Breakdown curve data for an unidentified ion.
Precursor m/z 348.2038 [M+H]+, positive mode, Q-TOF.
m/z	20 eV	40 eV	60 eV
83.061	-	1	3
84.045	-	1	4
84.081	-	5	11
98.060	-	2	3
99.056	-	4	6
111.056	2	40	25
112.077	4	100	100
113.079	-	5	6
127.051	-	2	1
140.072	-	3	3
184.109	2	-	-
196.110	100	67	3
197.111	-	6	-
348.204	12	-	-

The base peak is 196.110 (C9H14N3O2+) when the collision energy is low and 112.077 (C6H10NO+) when it is high.
Question: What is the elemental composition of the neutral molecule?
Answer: C17H25N5O3
Question: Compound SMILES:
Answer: Cc1nnc(C2CN(Cc3noc(C4CCCCC4)n3)CC(C)O2)o1
